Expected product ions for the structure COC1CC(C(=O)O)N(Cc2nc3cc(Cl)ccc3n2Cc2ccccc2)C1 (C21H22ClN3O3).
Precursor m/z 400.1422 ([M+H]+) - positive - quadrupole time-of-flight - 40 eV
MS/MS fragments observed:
peak_list:
- {mz: 91.055, h: 15}
- {mz: 100.076, h: 2}
- {mz: 130.087, h: 13}
- {mz: 158.082, h: 34}
- {mz: 219.092, h: 4}
- {mz: 220.100, h: 5}
- {mz: 240.046, h: 2}
- {mz: 243.069, h: 3}
- {mz: 253.053, h: 17}
- {mz: 255.069, h: 100}
